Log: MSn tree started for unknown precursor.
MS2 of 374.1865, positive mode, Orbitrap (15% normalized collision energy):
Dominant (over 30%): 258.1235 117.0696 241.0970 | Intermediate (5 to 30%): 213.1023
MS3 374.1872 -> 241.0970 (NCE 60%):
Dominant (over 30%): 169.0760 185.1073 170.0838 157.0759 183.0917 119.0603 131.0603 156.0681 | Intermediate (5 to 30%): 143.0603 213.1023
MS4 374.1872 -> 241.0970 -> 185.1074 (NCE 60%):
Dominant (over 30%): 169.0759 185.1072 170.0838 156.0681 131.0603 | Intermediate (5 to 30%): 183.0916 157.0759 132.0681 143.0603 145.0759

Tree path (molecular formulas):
C23H24N3O2+ -(C9H11N)-> C14H13N2O2+ -(C2O2)-> C12H13N2+
Adduct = [M+H]+
Formula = C23H23N3O2
Smiles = C(=O)(CN1C(=O)C2CCCC2=Nc2ccccc21)NC1CCc2ccccc21
